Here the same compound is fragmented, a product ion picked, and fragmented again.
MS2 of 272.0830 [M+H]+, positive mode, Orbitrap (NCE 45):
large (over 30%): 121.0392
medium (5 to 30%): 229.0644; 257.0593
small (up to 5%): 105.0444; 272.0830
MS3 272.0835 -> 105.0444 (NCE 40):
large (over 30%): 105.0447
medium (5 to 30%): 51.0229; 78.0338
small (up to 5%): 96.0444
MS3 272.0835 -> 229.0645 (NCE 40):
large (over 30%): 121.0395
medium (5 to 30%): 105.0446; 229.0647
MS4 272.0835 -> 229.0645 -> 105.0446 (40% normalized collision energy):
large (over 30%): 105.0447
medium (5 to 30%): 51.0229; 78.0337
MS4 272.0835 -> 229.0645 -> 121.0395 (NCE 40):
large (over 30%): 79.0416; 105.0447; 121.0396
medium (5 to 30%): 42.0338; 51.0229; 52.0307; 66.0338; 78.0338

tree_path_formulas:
C14H11FN3O2+ -(C2H3O)-> C12H8FN3O+
Q: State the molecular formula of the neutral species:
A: C14H10FN3O2
Q: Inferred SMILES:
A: Fc1c(OC)cccc1-c1nc(-c2ccncc2)no1
